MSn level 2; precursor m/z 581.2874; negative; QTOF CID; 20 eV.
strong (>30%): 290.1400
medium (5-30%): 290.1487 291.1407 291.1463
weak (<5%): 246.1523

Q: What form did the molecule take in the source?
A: [2M-H]-
Q: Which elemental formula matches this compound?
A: C16H21NO4
Q: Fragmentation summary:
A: 290.1400 C16H20NO4-
Q: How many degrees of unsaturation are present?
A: 7
Q: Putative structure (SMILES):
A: Cc1ccc(OCC(=O)N2CCCC(C(=O)O)C2)cc1C
